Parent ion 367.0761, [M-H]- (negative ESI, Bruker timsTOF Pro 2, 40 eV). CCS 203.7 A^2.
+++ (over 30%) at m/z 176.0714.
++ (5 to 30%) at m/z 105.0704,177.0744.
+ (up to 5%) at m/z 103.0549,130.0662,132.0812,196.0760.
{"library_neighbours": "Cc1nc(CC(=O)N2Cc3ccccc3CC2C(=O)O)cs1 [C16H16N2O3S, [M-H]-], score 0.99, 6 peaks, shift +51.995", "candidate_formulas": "C19H16N2O4S (+0.8 ppm), C10H21N6O3PS2 (-5.5 ppm), C15H9F5N6 (+6.8 ppm); 153 CHNOPSFCl formulas within 10 ppm", "formula": "C19H16N2O4S", "precursor_ion": "C19H15N2O4S-", "groups": "carboxylic acid; amide; benzene ring; furan; thiazole", "smiles": "O=C(O)C1Cc2ccccc2CN1C(=O)Cc1csc(-c2ccoc2)n1", "name": "2-{2-[2-(furan-3-yl)-1,3-thiazol-4-yl]acetyl}-1,2,3,4-tetrahydroisoquinoline-3-carboxylic acid"}
